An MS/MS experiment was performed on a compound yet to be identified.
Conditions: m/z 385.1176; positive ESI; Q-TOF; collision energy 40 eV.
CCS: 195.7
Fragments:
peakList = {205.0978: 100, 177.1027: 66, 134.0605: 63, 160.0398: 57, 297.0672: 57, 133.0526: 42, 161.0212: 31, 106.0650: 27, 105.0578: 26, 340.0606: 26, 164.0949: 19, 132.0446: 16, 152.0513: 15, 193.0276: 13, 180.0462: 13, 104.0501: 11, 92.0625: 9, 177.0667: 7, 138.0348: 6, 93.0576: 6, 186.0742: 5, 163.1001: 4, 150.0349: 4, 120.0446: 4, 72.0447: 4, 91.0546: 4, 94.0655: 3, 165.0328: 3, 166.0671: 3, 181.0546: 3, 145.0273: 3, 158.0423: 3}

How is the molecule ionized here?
[M+H]+
PRECURSOR_FORMULA:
C18H17F4N2O3+
Suggest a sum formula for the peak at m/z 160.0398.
C9H6NO2+
What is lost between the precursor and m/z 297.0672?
C2H7F3
Anyone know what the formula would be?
C18H16F4N2O3
What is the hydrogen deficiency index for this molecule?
10
What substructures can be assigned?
amide, benzene ring, trifluoromethyl, aryl fluoride
Elucidated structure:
CCNC(=O)c1cccc(NC(=O)COc2ccc(C(F)(F)F)cc2F)c1
